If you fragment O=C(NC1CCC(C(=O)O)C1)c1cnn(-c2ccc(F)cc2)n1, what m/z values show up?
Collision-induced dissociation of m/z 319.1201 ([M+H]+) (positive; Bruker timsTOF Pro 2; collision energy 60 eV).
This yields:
m/z,интенсивность,отнесение
65.040,0.06,
67.054,0.17,C5H7+
83.030,0.48,
95.031,0.05,C6H4F+
107.028,0.20,
108.032,0.13,
134.040,0.56,
134.045,0.19,
135.036,1.00,
158.097,0.10,
190.035,0.07,
190.038,0.14,
190.042,0.35,C9H5FN3O+
190.053,0.06,
191.051,0.07,
267.058,0.07,
CCS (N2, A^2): 180.0
